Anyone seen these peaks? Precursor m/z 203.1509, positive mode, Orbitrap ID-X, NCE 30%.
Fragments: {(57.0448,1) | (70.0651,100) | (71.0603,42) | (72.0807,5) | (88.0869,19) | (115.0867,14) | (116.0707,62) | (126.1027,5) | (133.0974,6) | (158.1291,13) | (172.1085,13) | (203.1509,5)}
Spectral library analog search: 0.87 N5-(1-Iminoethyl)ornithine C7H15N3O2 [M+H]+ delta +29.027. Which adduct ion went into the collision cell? [M+H]+. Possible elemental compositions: C8H18N4O2 (+3.2 ppm). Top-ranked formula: C8H18N4O2. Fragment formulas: 116.0707 C5H10NO2+; 115.0867 C5H11N2O+; 88.0869 C3H10N3+; 71.0603 C3H7N2+; 70.0651 C4H8N+. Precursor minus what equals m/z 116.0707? C3H9N3. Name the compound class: Carboxylic acids and derivatives / Amino acids, peptides, and analogues. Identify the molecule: Symmetric dimethylarginine. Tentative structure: C(CCC(N)C(=O)O)NC(=NC)NC.
